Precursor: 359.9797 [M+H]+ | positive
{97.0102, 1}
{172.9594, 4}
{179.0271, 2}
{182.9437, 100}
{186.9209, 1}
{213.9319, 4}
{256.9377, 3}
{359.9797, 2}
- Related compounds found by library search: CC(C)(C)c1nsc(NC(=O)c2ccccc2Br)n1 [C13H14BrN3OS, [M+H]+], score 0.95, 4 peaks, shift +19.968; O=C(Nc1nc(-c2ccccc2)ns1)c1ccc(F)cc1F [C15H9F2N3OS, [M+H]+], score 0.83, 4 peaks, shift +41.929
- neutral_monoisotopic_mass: 358.9728
- Elemental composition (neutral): C15H10BrN3OS
- Identify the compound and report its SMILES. O=C(Nc1nc(-c2ccccc2)ns1)c1cccc(Br)c1
- Instrument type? Orbitrap ID-X
- CE: 45% (normalized)
